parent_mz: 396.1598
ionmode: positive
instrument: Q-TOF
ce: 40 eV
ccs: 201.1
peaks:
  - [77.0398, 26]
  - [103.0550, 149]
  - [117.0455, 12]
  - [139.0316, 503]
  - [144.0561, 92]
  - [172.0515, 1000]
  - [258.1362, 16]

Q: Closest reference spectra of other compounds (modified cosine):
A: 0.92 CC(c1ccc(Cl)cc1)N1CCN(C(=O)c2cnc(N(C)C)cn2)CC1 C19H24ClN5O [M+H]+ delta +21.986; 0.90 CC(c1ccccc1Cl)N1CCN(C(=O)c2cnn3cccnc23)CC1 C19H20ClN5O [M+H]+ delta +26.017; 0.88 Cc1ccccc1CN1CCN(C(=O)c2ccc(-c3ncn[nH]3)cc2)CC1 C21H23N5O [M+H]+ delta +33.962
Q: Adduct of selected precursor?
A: [M+H]+
Q: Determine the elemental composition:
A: C21H22ClN5O
Q: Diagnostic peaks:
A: 77.0398 = phenyl
Q: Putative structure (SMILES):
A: C1CN(C(C)c2ccccc2Cl)CCN1C(=O)c1ccc(-c2ncn[nH]2)cc1
